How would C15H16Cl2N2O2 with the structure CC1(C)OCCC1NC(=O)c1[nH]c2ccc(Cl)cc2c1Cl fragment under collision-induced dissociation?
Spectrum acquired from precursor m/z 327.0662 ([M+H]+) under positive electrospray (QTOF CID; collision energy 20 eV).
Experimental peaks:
m/z	Abundance
327.0662	54
309.0554	7
228.9933	21
211.9669	5
116.1072	100
99.0804	9
98.0966	29
81.0699	6
